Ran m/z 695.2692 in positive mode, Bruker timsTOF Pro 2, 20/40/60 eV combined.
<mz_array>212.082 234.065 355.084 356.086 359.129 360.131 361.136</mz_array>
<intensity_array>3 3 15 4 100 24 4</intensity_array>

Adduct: [2M+Na]+
Formula: C16H18F2N4O2
Smiles: O=C(NCCCc1nc(=O)[nH][nH]1)C1(c2ccc(F)cc2F)CCC1
